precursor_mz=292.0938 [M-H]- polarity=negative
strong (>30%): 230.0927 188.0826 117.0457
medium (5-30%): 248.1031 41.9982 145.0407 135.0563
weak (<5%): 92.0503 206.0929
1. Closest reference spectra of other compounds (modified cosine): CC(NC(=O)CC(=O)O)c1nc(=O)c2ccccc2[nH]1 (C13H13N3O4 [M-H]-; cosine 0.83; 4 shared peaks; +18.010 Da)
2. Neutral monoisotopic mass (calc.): 293.1012
3. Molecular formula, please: C13H15N3O5
4. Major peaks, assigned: 230.0927 C12H12N3O2-; 188.0826 C10H10N3O-; 117.0457 C7H5N2-
5. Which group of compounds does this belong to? Benzenoids > Benzene and substituted derivatives
6. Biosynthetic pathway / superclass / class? Alkaloids; Anthranilic acid alkaloids
7. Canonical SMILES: CC(NC(=O)CC(=O)O)C(=O)Nc1ccccc1C(N)=O
8. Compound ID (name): 3-[[1-(2-carbamoylanilino)-1-oxopropan-2-yl]amino]-3-oxopropanoic acid
9. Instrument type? Orbitrap ID-X
10. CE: stepped or merged NCE 15/20/60
